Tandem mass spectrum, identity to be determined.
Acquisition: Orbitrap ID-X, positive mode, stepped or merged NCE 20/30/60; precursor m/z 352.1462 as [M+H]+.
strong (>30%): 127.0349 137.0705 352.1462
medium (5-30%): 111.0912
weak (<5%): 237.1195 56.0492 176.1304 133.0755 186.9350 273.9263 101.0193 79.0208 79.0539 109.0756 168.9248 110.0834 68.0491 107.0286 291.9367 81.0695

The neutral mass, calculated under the [M+H]+ assumption, is 352.1462 - 1.0073 = 351.1389 Da.
Taking C17H19F2N3O3 from the 34 candidates at 5 ppm (-1.5 ppm error, RDBE 9).
Formulas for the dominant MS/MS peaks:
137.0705 C7H9N2O+, loss of C10H11F2NO2
127.0349 C7H5F2+, loss of C10H15N3O3
111.0912 C6H11N2+, loss of C11H9F2NO3
56.0492 C3H6N+, loss of C14H14F2N2O3
Fragment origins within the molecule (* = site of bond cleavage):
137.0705 *C(=O)c1c(C)nn(C)c1C
127.0349 *Cc1ccc(F)c(F)c1
111.0912 *c1c(C)nn(C)c1C
Final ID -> Cc1nn(C)c(C)c1C(=O)N(CCC(=O)O)Cc1ccc(F)c(F)c1 | C17H19F2N3O3
